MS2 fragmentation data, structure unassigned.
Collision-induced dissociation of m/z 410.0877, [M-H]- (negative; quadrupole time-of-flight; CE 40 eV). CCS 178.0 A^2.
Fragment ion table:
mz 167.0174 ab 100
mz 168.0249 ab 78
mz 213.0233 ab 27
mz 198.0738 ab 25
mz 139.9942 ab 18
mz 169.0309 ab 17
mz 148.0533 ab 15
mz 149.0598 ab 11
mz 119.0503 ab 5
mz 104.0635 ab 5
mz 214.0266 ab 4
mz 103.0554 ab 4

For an [M-H]- ion, the uncharged species has mass 410.0877 + 1.0073 = 411.0950 Da.
Elemental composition C19H19F2NO5S (-0.5 ppm, RDBE 10), picked from 198 formulas within 10 ppm.
Here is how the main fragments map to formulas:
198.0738 C10H10F2NO-, loss of C9H8O4S
167.0174 C8H7O2S-, loss of C11H11F2NO3
149.0598 C9H9O2-, loss of C10H9F2NO3S
148.0533 C9H8O2-, loss of C10H10F2NO3S
139.9942 C6H4O2S-, loss of C13H14F2NO3
119.0503 C8H7O-, loss of C11H11F2NO4S
104.0635 C8H8-, loss of C11H10F2NO5S
103.0554 C8H7-, loss of C11H11F2NO5S
Rough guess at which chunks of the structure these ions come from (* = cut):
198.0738 *N1CCCc2cc(OC(F)F)ccc21
167.0174 *CCc1ccc(S(*)(=O)=O)cc1
149.0598 *c1ccc(CCC(=O)O)cc1
148.0533 *c1ccc(CCC(=O)O)cc1
Record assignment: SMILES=O=C(O)CCc1ccc(S(=O)(=O)N2CCCc3cc(OC(F)F)ccc32)cc1; formula=C19H19F2NO5S
